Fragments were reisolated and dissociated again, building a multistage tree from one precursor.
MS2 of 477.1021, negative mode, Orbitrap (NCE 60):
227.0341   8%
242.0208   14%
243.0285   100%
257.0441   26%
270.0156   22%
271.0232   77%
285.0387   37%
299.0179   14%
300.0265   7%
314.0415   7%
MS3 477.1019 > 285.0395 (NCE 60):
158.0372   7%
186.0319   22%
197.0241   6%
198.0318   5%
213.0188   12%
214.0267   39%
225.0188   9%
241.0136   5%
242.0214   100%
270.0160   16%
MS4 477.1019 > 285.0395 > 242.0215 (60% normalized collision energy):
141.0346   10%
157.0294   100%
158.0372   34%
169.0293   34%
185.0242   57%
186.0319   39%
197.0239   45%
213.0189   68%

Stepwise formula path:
C22H21O12- -(C7H12O6)-> C15H9O6- -(C2H3O)-> C13H6O5-
Name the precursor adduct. [M-H]-. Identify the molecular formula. C22H22O12. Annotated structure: COc1cc(-c2oc3cc(O)cc(O)c3c(=O)c2OC2OC(CO)C(O)C(O)C2O)ccc1O. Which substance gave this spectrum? Isorhamnetin 3-galactoside.
